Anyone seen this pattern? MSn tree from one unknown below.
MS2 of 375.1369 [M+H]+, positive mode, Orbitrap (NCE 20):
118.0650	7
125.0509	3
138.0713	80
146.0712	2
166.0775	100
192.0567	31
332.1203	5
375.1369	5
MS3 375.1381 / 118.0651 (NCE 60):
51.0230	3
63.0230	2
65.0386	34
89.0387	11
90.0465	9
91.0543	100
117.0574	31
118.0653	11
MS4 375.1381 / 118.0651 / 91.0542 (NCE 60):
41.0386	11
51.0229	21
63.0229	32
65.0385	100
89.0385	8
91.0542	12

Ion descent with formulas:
C17H17F2N6O2+, minus C9H9F2N5O2 gives C8H8N+, minus CHN gives C7H7+
- Elemental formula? C17H16F2N6O2
- Resolved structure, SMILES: Cc1nnnn1-c1cc(NC(=O)NCC(O)c2ccc(F)cc2)ccc1F
